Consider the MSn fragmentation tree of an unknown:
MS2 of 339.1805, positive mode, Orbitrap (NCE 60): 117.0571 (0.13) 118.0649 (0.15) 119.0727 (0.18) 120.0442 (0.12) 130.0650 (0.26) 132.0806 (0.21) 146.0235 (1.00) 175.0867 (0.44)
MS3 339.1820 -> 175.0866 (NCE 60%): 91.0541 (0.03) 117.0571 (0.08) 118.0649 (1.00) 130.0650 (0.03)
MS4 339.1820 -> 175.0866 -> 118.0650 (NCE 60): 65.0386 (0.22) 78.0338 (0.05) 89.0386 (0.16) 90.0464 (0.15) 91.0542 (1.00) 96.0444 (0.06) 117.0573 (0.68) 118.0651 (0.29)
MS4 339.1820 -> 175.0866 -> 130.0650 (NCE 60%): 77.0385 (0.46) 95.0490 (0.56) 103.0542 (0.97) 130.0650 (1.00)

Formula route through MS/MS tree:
C19H23N4O2+ -(C9H12N2O)-> C10H11N2O+ -(C2H3NO)-> C8H8N+
C19H23N4O2+ -(C9H12N2O)-> C10H11N2O+ -(CH3NO)-> C9H8N+
ADDUCT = [M+H]+
FORMULA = C19H22N4O2
SMILES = CCNC(=O)c1ccc(NC(=O)N2CCCC2c2cccnc2)cc1
